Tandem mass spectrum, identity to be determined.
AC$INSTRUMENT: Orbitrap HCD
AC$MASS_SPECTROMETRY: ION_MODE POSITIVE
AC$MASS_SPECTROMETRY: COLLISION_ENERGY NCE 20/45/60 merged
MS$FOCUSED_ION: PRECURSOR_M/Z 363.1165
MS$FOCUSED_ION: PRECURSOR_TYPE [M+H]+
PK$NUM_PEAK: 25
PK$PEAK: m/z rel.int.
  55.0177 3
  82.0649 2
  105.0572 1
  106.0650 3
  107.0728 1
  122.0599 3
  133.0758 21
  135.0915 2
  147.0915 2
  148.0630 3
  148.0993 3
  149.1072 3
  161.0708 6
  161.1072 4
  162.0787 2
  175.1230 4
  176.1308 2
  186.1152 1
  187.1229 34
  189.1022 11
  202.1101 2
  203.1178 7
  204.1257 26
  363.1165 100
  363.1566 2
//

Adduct [M+H]+ -> M = 363.1165 - 1.0073 = 362.1092 Da
Accurate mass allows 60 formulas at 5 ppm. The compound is C18H19FN2O3S (-2.3 ppm, 10 rings plus double bonds).
Annotated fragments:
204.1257 C12H16N2O+, loss of C6H4FO2S
203.1178 C12H15N2O+, loss of C6H5FO2S
189.1022 C11H13N2O+, loss of C7H7FO2S
187.1229 C12H15N2+, loss of C6H5FO3S
175.1230 C11H15N2+, loss of C7H5FO3S
161.1072 C10H13N2+, loss of C8H7FO3S
161.0708 C9H9N2O+, loss of C9H11FO2S
133.0758 C8H9N2+, loss of C10H11FO3S
55.0177 C3H3O+, loss of C15H17FN2O2S
Candidate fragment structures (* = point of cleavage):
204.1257 *Nc1ccc(C)c(N2CCCCC2=O)c1
203.1178 *Nc1ccc(C)c(N2CCCCC2=O)c1
189.1022 *Nc1ccc(*)c(N2CCCCC2=O)c1
55.0177 *CCC(*)=O
Record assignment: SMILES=c1(NS(=O)(=O)c2ccc(F)cc2)ccc(C)c(N2CCCCC2=O)c1; formula=C18H19FN2O3S
